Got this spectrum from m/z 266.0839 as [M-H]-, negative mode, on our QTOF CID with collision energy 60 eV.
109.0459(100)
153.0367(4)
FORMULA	C13H14FNO4
RDBE	7
NAME	4-(4-fluoro-3-methylbenzoyl)morpholine-3-carboxylic acid
SMILES	Cc1cc(C(=O)N2CCOCC2C(=O)O)ccc1F
